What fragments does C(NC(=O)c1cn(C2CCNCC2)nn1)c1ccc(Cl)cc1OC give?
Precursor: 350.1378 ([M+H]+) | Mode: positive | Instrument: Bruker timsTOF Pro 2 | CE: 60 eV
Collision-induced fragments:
+++ 30-100%: 125.016 | ++ 5-30%: 155.026,99.000,89.039 | + 0-5%: 91.054,84.081
CCS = 189.3
